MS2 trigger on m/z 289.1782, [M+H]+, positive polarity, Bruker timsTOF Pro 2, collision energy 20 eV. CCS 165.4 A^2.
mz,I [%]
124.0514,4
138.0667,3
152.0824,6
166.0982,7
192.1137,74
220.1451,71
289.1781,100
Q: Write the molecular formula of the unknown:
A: C14H20N6O
Q: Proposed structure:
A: CCOc1cc(N2CCC(Cn3ccnn3)CC2)ncn1
